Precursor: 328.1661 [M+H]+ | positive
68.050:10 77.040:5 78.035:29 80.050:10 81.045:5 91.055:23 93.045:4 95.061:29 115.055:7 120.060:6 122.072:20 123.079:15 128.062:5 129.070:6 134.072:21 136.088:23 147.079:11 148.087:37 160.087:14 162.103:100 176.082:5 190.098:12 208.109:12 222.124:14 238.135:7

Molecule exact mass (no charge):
327.1583
Formula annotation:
C18H21N3O3
Can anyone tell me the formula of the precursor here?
C18H22N3O3+
Interpreted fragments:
162.103 C9H12N3+; 148.087 C8H10N3+; 136.088 C7H10N3+
Enter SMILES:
COC(=O)C1CCc2nnc(C3CCOC3c3ccccc3)n2C1
MS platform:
Bruker timsTOF Pro 2
Energy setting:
60 eV
Collision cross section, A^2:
175.1
